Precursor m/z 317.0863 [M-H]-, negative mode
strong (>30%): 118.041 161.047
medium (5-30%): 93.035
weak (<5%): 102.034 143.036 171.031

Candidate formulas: C16H16FN2O2P (+0.7 ppm), C15H12F2N4O2 (+2.3 ppm), C12H18F4O3S (+7.2 ppm), C8H17F2N4O5P (+9.8 ppm); 66 CHNOPSFCl formulas within 10 ppm. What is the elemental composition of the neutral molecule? C15H12F2N4O2. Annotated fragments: 161.047 C7H5N4O-; 118.041 C6H4N3-; 93.035 C6H5O-. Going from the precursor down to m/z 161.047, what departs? C8H6F2O. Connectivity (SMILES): c1nn2ncccc2c1C(=O)NCc1ccccc1OC(F)F. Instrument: Bruker timsTOF Pro 2. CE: 40 eV. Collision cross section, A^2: 168.6.
